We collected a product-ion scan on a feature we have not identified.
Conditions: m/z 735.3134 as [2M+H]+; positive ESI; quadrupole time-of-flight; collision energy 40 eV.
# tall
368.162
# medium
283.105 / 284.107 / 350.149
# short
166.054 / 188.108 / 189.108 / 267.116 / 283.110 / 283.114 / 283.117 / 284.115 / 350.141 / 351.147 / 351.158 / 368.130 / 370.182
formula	C20H21N3O4
groups	carboxylic acid, amide, lactam, benzene ring, pyridine
smiles	Cc1ncc(C(=O)O)cc1C(=O)NCc1ccc(CN2CCCC2=O)cc1
